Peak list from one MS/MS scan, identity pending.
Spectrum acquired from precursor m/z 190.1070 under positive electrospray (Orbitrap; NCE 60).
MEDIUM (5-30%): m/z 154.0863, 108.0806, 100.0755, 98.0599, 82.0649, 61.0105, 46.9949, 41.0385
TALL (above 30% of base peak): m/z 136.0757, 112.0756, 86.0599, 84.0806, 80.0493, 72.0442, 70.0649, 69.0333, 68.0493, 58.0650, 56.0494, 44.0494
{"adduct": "[M+H]+", "precursor_ion": "C8H16NO4+", "diagnostic_ions": "84.0806 = tetrahydropyridinium (piperidine type); 70.0649 = pyrrolinium (proline/pyrrolidine immonium)", "formula": "C8H15NO4", "np_class": "Alkaloids > Lysine alkaloids", "smiles": "OC1CN2CCC(O)C2C(O)C1O", "name": "castanospermine", "reported_from": "Castanospermum australe"}
